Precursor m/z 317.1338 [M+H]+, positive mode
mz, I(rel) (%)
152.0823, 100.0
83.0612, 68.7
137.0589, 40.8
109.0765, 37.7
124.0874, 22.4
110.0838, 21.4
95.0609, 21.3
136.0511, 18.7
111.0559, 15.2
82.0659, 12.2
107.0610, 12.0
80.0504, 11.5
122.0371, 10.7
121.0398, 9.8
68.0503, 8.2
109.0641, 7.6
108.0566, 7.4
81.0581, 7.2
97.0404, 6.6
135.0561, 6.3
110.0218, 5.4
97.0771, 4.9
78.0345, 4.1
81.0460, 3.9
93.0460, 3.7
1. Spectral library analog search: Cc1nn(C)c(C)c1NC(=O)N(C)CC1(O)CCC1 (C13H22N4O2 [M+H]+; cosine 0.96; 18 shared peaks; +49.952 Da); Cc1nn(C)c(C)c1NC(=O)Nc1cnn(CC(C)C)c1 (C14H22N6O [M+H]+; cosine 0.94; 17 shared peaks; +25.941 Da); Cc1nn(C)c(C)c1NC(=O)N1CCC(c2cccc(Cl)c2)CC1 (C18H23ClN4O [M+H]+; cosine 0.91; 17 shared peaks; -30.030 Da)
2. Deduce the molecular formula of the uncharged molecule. C12H15F3N6O
3. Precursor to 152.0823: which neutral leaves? C5H6F3N3
4. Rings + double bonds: 7
5. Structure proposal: Cc1c(NC(=O)Nc2cnn(CC(F)(F)F)c2)c(C)nn1C
6. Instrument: Bruker timsTOF Pro 2
7. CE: 60 eV
8. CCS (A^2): 173.3
